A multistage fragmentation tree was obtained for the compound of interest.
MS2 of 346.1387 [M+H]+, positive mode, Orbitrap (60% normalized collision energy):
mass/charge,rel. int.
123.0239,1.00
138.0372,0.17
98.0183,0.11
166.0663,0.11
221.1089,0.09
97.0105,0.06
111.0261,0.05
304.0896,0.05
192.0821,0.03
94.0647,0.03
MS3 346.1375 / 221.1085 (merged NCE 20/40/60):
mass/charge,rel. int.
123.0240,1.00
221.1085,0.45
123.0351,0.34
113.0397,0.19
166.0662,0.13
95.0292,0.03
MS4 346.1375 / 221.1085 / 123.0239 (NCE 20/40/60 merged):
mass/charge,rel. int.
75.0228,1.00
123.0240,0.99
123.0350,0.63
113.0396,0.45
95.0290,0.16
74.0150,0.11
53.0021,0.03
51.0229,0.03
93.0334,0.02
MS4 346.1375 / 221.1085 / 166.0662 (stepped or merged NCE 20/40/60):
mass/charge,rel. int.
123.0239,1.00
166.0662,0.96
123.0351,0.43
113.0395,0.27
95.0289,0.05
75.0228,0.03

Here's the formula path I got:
C18H21FN3OS+, minus C6H7NS gives C12H14FN2O+, minus C5H10N2 gives C7H4FO+
C18H21FN3OS+, minus C6H7NS gives C12H14FN2O+, minus C3H5N gives C9H9FNO+
FORMULA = C18H20FN3OS
SMILES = O=C(c1ccc(F)cc1)N1CCN(Cc2nc(C3CC3)cs2)CC1
